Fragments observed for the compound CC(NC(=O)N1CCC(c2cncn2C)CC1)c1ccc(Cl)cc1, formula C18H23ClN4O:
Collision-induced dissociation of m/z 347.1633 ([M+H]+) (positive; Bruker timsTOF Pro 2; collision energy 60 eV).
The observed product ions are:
{"Mz": [77.0389, 82.0659, 83.0609, 84.0814, 95.0606, 96.0811, 103.0546, 109.0766, 121.0764, 123.0919, 139.0311, 166.1342], "y": [23, 10, 21, 19, 12, 12, 100, 30, 12, 8, 45, 94]}
CCS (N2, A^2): 176.9
